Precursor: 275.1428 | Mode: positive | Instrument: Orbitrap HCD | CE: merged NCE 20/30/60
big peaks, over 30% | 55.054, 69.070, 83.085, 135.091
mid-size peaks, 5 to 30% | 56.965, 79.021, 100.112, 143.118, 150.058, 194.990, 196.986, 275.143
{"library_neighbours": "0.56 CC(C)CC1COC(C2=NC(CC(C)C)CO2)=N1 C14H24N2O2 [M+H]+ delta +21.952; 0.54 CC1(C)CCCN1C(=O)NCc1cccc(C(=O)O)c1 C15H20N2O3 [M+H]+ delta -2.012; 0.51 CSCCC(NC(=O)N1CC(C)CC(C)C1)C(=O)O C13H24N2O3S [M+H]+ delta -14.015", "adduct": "[M+H]+", "neutral_mass": "274.1351", "candidate_formulas": "C20H18O (-0.9 ppm), C12H22N2O3S (+1.5 ppm), C15H18F4 (+3.9 ppm); 8 CHNOPSFCl formulas within 5 ppm", "formula": "C12H22N2O3S", "groups": "sulfonamide, urea", "smiles": "O=C(NCC1CCCC1)NS(=O)(=O)C1CCCC1"}
